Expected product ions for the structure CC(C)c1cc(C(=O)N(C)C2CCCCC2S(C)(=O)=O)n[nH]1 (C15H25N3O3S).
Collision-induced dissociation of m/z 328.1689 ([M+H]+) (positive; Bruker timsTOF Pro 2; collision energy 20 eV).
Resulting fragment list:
m/z (Th)	Int. %
137.0716	42
168.1139	8
192.1063	100
194.1015	5
328.1692	73
